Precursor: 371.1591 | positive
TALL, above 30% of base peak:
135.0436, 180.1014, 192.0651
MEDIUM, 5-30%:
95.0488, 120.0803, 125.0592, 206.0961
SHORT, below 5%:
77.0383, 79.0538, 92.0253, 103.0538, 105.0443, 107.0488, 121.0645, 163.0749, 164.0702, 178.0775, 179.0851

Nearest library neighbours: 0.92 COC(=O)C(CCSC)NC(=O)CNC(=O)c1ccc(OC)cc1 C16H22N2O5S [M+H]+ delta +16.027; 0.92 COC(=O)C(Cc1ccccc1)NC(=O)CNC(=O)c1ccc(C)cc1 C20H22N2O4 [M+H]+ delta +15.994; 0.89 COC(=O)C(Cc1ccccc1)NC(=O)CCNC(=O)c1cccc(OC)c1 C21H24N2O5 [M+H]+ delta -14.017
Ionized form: [M+H]+
What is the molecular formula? C20H22N2O5
What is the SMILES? COC(=O)C(Cc1ccccc1)NC(=O)CNC(=O)c1ccc(OC)cc1
MS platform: Orbitrap ID-X
Energy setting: merged NCE 15/20/60
